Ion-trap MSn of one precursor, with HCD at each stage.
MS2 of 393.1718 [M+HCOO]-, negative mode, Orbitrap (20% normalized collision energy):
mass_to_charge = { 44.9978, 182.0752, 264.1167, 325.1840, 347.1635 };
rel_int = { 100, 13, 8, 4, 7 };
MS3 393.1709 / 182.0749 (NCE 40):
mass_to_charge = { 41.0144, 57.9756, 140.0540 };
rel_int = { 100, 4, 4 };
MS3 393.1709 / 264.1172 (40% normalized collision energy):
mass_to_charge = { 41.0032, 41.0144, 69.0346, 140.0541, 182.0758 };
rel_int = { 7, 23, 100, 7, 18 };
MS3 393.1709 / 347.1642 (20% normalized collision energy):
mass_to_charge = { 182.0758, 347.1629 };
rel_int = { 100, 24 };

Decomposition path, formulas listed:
C17H25N6O3S-, minus C9H13N3O3 gives C8H12N3S-
C17H25N6O3S-, minus C4H7N3O2 gives C13H18N3OS-
C17H25N6O3S-, minus CH2O2 gives C16H23N6OS-
- Which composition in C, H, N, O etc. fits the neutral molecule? C16H24N6OS
- Candidate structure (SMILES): Cn1ncnc1C1(O)CCN(c2nc(C3CCCCC3)ns2)CC1
